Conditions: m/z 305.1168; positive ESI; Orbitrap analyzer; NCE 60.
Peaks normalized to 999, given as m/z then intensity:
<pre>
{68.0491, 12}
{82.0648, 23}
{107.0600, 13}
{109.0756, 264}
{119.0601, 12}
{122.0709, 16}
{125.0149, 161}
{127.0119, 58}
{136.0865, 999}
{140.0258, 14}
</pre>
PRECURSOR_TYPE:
[M+H]+
Which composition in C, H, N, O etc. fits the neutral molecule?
C15H17ClN4O
Structure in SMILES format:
Cn1ncc2c1CCNC2C(=O)NCc1ccc(Cl)cc1
